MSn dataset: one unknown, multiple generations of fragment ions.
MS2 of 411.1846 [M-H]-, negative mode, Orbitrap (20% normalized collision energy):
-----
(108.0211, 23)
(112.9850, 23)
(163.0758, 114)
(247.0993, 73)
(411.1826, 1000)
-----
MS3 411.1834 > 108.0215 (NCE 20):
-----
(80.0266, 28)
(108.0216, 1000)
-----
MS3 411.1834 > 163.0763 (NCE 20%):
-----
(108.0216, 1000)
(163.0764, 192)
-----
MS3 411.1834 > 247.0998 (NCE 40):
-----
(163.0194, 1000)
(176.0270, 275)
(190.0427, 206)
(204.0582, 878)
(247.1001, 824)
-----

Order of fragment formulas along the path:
C24H28ClN2O2- -(C14H17ClN2)-> C10H11O2-
C24H28ClN2O2- -(C10H12O2)-> C14H16ClN2-
Elemental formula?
C24H29ClN2O2
So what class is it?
Indoles
What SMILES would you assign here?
CC(C)(Cc1c[nH]c2ccc(Cl)cc12)NCCOc1ccccc1OCC1CC1
